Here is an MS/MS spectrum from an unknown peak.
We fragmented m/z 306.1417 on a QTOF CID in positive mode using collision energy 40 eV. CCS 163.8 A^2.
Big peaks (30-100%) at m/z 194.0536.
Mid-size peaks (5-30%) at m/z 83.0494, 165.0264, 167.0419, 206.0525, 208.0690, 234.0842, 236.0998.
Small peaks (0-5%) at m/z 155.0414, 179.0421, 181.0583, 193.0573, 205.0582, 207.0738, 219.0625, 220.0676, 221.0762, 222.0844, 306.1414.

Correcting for [M+H]+, the parent compound comes out at 306.1417 - 1.0073 = 305.1344 Da.
Mass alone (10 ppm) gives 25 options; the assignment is C16H17F2N3O, error +1.5 ppm, RDBE 9.
Peak-by-peak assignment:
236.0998 C12H12F2N3+, loss of C4H6O
234.0842 C12H10F2N3+, loss of C4H8O
220.0676 C11H8F2N3+, loss of C5H10O
208.0690 C10H8F2N3+, loss of C6H10O
206.0525 C10H6F2N3+, loss of C6H12O
194.0536 C9H6F2N3+, loss of C7H12O
167.0419 C8H5F2N2+, loss of C8H13NO
165.0264 C8H3F2N2+, loss of C8H15NO
83.0494 C5H7O+, loss of C11H11F2N3
Give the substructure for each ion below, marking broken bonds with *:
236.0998 *CN(c1cnc2cc(F)c(F)cc2n1)C1CC1
234.0842 *CN(c1cnc2cc(F)c(F)cc2n1)C1CC1
220.0676 *N(c1cnc2cc(F)c(F)cc2n1)C1CC1
194.0536 *CN(*)c1cnc2cc(F)c(F)cc2n1
Correct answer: Fc1cc2ncc(N(CC3CCOC3)C3CC3)nc2cc1F with formula C16H17F2N3O
